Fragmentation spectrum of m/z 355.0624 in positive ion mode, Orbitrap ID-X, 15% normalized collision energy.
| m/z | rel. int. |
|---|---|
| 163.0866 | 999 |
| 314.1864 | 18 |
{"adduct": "[M+H]+", "neutral_mass": "354.0553", "formula": "C14H15ClN4O3S", "groups": "amide; sulfonamide; pyridine; pyrazole; aryl chloride", "smiles": "CC1CCn2ncc(C(=O)NS(=O)(=O)c3ccc(Cl)cn3)c2C1"}
